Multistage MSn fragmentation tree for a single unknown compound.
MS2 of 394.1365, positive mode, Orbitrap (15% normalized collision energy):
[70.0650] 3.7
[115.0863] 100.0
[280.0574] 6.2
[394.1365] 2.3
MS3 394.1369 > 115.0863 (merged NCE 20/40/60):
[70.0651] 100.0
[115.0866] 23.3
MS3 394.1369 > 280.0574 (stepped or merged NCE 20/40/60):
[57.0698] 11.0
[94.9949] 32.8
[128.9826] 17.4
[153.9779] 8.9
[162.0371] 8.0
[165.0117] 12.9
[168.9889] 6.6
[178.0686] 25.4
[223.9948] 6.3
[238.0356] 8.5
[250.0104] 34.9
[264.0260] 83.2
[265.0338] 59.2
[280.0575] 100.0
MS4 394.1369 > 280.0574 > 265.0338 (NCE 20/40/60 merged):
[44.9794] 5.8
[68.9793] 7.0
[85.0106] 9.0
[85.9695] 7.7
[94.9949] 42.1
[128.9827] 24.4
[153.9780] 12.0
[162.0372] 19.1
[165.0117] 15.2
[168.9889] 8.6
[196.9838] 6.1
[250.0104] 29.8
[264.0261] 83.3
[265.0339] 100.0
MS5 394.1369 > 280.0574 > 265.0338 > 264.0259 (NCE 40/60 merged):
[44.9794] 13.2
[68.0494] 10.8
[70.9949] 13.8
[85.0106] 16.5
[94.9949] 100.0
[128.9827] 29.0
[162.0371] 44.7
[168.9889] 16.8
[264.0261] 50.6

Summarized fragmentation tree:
C17H24N5O2S2+ -(C12H13N3OS2)-> C5H11N2O+
C17H24N5O2S2+ -(C5H10N2O)-> C12H14N3OS2+ -(CH3)-> C11H11N3OS2+ -(H)-> C11H10N3OS2+
Q: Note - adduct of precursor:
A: [M+H]+
Q: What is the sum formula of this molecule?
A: C17H23N5O2S2
Q: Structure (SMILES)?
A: Cc1nc(NC(=O)N2CCCC2C(N)=O)sc1-c1csc(C(C)(C)C)n1
